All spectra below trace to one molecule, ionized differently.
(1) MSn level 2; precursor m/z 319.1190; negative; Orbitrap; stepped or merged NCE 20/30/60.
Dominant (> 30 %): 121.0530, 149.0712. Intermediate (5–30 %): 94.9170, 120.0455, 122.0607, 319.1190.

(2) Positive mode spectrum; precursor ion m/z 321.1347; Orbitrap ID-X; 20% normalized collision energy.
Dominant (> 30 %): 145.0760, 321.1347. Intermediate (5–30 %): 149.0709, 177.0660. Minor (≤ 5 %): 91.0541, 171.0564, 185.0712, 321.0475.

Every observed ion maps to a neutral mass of 320.1263 from 319.1190 as [M-H]-; 320.1274 from 321.1347 as [M+H]+.
Write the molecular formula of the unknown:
C18H16N4O2
Annotate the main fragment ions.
from the [M-H]- precursor, 120.0455 C7H6NO-
Suggested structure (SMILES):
c1(C2CC2)ccc(=O)n(CC(=O)Nc2cccc3ncccc23)n1
